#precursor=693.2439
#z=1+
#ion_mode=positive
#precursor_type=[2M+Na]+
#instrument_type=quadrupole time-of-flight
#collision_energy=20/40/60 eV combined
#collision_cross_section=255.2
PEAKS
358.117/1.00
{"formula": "C19H17N3O3"}
